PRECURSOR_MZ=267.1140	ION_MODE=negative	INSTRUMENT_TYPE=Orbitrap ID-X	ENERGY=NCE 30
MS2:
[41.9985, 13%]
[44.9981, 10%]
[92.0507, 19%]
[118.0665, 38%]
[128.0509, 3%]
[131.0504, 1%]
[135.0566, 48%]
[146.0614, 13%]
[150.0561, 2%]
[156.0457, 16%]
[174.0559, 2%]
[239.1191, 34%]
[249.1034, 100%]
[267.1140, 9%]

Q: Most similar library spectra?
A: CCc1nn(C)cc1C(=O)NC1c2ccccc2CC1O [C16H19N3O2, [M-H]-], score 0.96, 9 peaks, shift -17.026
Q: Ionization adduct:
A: [M-H]-
Q: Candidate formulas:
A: C7H18FN6O2P (0.0 ppm), C16H16N2O2 (+0.4 ppm), C8H18ClFN6O (-0.7 ppm), C13H20ClF3 (+2.7 ppm); 10 CHNOPSFCl formulas within 5 ppm
Q: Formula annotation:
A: C16H16N2O2
Q: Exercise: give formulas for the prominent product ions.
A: 249.1034 C16H13N2O-; 239.1191 C15H15N2O-; 135.0566 C7H7N2O-; 118.0665 C8H8N-; 92.0507 C6H6N-
Q: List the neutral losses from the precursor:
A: H2O (water) to 249.1034; CO (carbon monoxide) to 239.1191
Q: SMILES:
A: Cc1ccc(C(=O)NC2c3ccccc3CC2O)cn1
